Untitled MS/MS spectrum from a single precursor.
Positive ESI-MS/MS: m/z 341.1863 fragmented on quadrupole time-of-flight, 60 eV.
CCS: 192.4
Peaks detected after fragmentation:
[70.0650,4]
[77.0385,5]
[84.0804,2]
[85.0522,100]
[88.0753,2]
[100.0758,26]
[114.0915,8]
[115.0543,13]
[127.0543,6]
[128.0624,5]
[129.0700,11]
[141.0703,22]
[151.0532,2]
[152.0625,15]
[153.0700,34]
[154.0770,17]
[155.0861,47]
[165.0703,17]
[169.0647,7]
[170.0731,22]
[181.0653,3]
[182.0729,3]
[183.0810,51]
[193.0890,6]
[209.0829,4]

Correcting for [M+H]+, the parent compound comes out at 341.1863 - 1.0073 = 340.1790 Da.
Accurate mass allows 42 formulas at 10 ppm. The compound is C20H24N2O3 (+1.0 ppm, 10 rings plus double bonds).
Key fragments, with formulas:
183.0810 C13H11O+, loss of C7H14N2O2
170.0731 C12H10O+, loss of C8H15N2O2
165.0703 C13H9+, loss of C7H16N2O3
155.0861 C12H11+, loss of C8H14N2O3
154.0770 C12H10+, loss of C8H15N2O3
153.0700 C12H9+, loss of C8H16N2O3
141.0703 C11H9+, loss of C9H16N2O3
100.0758 C5H10NO+, loss of C15H15NO2; methylene-morpholinium
85.0522 C4H7NO+, loss of C16H18NO2
Spectrum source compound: O=C(COc1ccc(-c2ccccc2)cc1)NCCN1CCOCC1, C20H24N2O3.
